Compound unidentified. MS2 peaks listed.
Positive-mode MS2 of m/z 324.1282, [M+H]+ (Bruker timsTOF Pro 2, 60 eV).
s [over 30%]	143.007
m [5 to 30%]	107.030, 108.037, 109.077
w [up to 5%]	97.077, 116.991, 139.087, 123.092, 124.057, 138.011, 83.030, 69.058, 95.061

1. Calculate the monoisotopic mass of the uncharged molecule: 323.1201
2. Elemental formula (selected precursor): C16H20ClFN3O+
3. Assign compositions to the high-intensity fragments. 143.007 C7H5ClF+; 139.087 C7H11N2O+; 108.037 C7H5F+; 107.030 C7H4F+; 97.077 C5H9N2+
4. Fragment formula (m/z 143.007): C7H5ClF+
5. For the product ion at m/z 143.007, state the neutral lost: C9H15N3O
6. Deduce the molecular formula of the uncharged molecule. C16H19ClFN3O
7. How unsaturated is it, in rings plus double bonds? 8
8. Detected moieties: tertiary amine, benzene ring, morpholine, pyrazole, aryl fluoride, aryl chloride
9. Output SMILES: Cc1n[nH]c(C)c1C1COCCN1Cc1cc(F)ccc1Cl
10. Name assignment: 4-[(2-chloro-5-fluorophenyl)methyl]-3-(3,5-dimethyl-1H-pyrazol-4-yl)morpholine
